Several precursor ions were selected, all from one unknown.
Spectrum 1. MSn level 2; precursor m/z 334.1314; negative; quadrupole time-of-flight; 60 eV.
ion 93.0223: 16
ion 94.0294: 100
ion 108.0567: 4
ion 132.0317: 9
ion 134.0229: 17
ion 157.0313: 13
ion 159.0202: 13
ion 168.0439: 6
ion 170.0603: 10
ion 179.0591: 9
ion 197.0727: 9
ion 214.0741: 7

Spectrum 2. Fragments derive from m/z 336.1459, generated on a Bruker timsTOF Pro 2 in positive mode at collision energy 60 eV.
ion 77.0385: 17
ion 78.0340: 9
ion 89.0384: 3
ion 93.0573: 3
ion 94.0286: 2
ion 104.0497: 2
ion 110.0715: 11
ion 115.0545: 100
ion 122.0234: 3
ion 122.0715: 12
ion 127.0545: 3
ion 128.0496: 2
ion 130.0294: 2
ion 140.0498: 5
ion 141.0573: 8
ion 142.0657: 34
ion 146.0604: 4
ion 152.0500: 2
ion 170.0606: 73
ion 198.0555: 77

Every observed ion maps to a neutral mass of 335.1387 from 334.1314 as [M-H]-, 335.1386 from 336.1459 as [M+H]+.
FORMULA: C18H17N5O2
FRAGMENTS: from the [M-H]- precursor, 197.0727 C12H9N2O-, 170.0603 C11H8NO-, 134.0229 C7H4NO2-, 94.0294 C5H4NO-, 93.0223 C3HN4-
SMILES: O=C(NCc1nnc2n1CCC2)c1cccnc1Oc1ccccc1
